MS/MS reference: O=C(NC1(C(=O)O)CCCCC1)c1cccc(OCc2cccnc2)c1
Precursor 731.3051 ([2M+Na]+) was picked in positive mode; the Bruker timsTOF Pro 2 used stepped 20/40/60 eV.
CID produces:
Peak m/z|rel. int.|label
377.1476|100|C20H22N2NaO4+
251.0802|11|C13H12N2NaO2+
252.0650|6|C15H10NO3+
